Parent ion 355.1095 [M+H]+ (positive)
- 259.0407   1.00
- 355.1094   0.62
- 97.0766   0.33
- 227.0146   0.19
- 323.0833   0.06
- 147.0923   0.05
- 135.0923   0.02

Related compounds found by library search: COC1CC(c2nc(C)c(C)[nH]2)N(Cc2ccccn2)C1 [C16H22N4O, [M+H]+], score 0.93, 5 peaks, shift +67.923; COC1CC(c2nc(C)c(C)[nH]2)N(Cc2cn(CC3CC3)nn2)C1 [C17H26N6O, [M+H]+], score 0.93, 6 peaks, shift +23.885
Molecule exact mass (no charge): 354.1014
Possible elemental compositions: C13H21Cl2FN4O2 (-0.9 ppm), C16H20Cl2N4O (+2.3 ppm), C20H16F2N2S (+5.6 ppm), C12H12F2N8O3 (+6.2 ppm); 115 CHNOPSFCl formulas within 10 ppm
Chemical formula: C16H20Cl2N4O
Deduced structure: COC1CC(c2nc(C)c(C)[nH]2)N(Cc2ncc(Cl)cc2Cl)C1
Which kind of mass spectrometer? Bruker timsTOF Pro 2
Collision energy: 20 eV
Collision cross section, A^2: 181.7
